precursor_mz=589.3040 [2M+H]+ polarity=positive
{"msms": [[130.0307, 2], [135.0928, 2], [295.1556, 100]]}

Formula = C17H18N4O
Precursor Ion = C34H37N8O2+
Groups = amide; nitrile; benzene ring; imidazole
Smiles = CN(CC1CCn2ccnc2C1)C(=O)c1cccc(C#N)c1
Instrument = Bruker timsTOF Pro 2
Collision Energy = stepped 20/40/60 eV
Ccs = 227.9
